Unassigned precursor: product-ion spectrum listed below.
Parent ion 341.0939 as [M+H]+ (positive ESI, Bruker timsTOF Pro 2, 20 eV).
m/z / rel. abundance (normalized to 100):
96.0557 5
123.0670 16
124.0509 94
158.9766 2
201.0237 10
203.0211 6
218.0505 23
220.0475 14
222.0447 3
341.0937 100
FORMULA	C15H18Cl2N4O
GROUPS	amide, benzene ring, aryl chloride
SMILES	CC(C)(CNC(=O)CCc1nnc[nH]1)c1ccc(Cl)c(Cl)c1
NAME	N-[2-(3,4-dichlorophenyl)-2-methylpropyl]-3-(4H-1,2,4-triazol-3-yl)propanamide
